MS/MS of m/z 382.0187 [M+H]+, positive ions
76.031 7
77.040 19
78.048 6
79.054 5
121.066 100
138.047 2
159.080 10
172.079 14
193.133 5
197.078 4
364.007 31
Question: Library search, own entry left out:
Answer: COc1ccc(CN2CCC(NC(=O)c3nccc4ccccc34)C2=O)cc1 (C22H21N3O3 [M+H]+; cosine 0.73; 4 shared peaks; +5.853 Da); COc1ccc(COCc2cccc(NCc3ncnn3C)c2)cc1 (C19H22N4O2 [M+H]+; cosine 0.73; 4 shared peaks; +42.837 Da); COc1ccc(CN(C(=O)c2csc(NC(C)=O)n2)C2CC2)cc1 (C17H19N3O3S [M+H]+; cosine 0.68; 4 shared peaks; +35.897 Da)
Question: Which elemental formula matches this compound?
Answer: C13H16ClNO6S2
Question: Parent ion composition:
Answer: C13H17ClNO6S2+
Question: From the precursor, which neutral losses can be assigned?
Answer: H2O (water) to 364.007
Question: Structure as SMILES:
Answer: O=C(O)c1ccc(S(=O)(=O)NCC2CCCS(=O)(=O)C2)c(Cl)c1
Question: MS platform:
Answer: Bruker timsTOF Pro 2
Question: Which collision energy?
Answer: 20/40/60 eV combined
Question: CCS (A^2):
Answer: 193.1
